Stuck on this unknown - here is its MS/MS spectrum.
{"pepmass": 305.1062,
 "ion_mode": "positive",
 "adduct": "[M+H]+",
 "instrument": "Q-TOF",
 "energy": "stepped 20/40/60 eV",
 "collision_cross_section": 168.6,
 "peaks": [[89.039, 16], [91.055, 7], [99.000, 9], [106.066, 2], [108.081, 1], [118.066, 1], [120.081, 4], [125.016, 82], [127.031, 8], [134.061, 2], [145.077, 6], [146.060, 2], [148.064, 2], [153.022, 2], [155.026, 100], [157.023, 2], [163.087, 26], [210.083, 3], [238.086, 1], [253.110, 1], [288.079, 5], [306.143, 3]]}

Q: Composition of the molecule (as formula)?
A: C16H17ClN2O2
Q: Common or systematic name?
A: 3-{[(5-chloro-2-methoxyphenyl)methyl]amino}-5-methylbenzamide
Q: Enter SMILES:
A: COc1ccc(Cl)cc1CNc1cc(C)cc(C(N)=O)c1
